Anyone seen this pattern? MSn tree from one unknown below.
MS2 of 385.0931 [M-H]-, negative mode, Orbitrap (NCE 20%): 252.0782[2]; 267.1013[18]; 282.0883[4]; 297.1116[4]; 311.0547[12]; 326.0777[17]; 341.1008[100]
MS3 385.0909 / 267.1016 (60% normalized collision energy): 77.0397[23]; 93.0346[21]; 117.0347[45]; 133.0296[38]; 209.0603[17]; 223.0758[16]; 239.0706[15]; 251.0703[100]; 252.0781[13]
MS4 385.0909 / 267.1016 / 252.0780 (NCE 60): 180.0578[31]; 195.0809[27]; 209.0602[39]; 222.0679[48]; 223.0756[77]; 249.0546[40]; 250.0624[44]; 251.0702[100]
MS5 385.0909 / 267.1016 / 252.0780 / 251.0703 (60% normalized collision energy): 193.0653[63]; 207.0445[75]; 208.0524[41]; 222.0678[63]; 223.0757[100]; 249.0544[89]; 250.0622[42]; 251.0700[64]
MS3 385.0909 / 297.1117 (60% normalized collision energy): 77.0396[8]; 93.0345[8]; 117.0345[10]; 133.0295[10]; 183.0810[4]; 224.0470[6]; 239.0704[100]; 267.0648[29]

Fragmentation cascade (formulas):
C20H17O8-, minus C3H2O5 gives C17H15O3-, minus CH3 gives C16H12O3-, minus H gives C16H11O3-
C20H17O8-, minus C2O4 gives C18H17O4-
{"formula": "C20H18O8", "class": "Benzenoids > Benzene and substituted derivatives > Biphenyls and derivatives", "smiles": "COc1c(C2=CC(=O)CC(OC)C(=O)O2)cc(O)c(-c2ccc(O)cc2)c1O"}
